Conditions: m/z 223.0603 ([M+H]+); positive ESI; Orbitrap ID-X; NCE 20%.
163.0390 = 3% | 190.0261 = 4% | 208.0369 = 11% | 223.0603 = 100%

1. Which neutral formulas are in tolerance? C11H10O5 (+0.9 ppm), C9H12F2O2S (+1.9 ppm), C8H11FO6 (-4.2 ppm), C6H11ClN4O3 (+4.8 ppm); 6 CHNOPSFCl formulas within 5 ppm
2. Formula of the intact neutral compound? C11H10O5
3. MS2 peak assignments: 208.0369 C10H8O5+, 190.0261 C10H6O4+
4. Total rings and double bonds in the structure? 7
5. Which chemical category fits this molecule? Hydroxycoumarins
6. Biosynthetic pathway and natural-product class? Shikimates and Phenylpropanoids > Coumarins > Simple coumarins
7. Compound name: Isofraxidin
8. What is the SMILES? COc1cc2ccc(=O)oc2c(OC)c1O
9. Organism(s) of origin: Eleutherococcus senticosus, Artemisia minor, Artemisia annua and others
